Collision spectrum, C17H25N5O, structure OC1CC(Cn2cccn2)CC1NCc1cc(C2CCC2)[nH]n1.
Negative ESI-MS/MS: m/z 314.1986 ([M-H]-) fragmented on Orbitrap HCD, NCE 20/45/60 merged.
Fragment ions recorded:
    67.0297 31 (C3H3N2-)
    93.0453 21 (C5H5N2-)
    106.0531 3 (C6H6N2-)
    107.0610 11 (C6H7N2-)
    121.0766 9 (C7H9N2-)
    122.0719 7 (C6H8N3-)
    150.1030 3 (C8H12N3-)
    166.1233 2
    268.1563 2 (C15H18N5-)
    286.1670 14 (C15H20N5O-)
    314.1986 100 (C17H24N5O-)
